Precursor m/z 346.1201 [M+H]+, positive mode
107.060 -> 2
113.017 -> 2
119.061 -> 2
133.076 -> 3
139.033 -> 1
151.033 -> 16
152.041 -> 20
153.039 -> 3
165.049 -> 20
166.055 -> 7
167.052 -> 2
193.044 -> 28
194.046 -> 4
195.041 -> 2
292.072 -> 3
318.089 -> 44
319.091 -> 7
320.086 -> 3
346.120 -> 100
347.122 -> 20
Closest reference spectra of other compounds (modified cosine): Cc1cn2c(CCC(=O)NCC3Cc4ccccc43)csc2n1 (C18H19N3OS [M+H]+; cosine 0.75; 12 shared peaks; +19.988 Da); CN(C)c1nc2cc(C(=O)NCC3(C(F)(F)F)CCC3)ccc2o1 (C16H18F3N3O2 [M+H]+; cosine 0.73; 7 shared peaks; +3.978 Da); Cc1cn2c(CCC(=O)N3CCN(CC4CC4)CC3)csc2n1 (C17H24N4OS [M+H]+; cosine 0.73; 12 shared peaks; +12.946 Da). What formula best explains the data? C15H18F3N3OS. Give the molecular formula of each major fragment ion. 318.089 C13H15F3N3OS+; 193.044 C9H9N2OS+; 165.049 C8H9N2S+; 152.041 C7H8N2S+. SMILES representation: C(CC(=O)N(CC(F)(F)F)C1CCC1)c1csc2nc(C)cn12. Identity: N-cyclobutyl-3-{6-methylimidazo[2,1-b][1,3]thiazol-3-yl}-N-(2,2,2-trifluoroethyl)propanamide. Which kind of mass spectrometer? Bruker timsTOF Pro 2. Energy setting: stepped 20/40/60 eV. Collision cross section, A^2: 172.0.
